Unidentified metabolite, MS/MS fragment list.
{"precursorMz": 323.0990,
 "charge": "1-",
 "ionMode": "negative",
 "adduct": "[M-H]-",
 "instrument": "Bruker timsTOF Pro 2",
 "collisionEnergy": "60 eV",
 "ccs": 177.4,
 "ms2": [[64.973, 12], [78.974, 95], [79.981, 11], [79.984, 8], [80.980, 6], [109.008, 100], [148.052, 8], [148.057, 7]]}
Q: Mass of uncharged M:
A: 324.1056
Q: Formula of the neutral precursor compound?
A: C14H17FN4O2S
Q: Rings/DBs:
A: 8
Q: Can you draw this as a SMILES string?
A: CN(CCC#N)S(=O)(=O)NCCc1c[nH]c2cc(F)ccc12
